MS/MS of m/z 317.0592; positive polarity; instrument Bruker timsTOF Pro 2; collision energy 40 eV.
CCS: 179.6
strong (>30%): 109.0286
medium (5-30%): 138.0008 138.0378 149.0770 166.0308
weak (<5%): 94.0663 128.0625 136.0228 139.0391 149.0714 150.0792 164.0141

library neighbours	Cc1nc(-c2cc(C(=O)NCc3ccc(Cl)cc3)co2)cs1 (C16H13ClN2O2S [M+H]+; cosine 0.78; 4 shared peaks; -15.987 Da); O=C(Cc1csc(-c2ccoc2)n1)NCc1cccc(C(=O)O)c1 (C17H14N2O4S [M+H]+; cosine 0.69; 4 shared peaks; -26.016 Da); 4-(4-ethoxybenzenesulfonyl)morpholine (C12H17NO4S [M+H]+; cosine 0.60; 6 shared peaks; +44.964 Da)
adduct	[M+H-CH3OH]+
neutral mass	348.0780
candidate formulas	C16H16N2O5S (+0.4 ppm), C13H18Cl2F4N2 (-0.5 ppm), C12H22ClFO6S (-8.1 ppm), C13H17ClF4O4 (+8.6 ppm); 114 CHNOPSFCl formulas within 10 ppm
formula	C16H16N2O5S
fragments	166.0308 C8H8NOS+, 150.0792 C8H10N2O+, 138.0378 C7H8NS+, 138.0008 C6H4NOS+, 136.0228 C7H6NS+, 109.0286 C6H5O2+, 94.0663 C6H8N+
smiles	COC(=O)c1ccsc1N1CCC(NC(=O)c2ccoc2C)C1=O
